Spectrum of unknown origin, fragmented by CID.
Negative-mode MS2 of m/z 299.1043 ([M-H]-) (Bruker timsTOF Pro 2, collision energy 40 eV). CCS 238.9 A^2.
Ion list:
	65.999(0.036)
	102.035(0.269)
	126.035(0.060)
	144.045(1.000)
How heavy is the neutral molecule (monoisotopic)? 300.1110. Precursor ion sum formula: C16H15N2O4-. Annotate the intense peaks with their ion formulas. 144.045 C9H6NO-; 126.035 C9H4N-; 65.999 C3NO-. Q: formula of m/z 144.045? C9H6NO-. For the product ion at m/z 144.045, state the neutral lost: C7H9NO3. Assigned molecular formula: C16H16N2O4. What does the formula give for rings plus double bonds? 10. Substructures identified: carboxylic acid, amide, benzene ring, piperidine. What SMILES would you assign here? O=C(O)C1CCCCN1C(=O)c1cc(-c2ccccc2)on1.
